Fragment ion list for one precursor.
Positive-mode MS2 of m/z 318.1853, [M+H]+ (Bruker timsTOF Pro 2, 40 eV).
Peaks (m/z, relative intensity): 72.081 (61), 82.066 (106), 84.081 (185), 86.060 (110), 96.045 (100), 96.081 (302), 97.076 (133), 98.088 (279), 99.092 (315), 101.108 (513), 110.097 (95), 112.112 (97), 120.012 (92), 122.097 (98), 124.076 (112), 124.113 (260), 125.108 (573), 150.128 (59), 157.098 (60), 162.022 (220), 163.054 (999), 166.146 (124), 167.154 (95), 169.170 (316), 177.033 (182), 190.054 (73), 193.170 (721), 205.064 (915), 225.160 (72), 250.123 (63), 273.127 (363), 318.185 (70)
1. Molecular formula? C14H27N3O3S
2. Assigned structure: CN(C)S(=O)(=O)CC(=O)N1CCCN(C2CCCC2)CC1
